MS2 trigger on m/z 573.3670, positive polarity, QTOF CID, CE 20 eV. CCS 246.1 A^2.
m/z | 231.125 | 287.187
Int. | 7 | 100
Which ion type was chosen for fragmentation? [2M+H]+
Assigned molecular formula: C16H22N4O
PRECURSOR_FORMULA: C32H45N8O2+
Which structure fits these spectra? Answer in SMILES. n1(C(C)(C)C)cnc(C(=O)N(CC)c2ccccc2C)n1
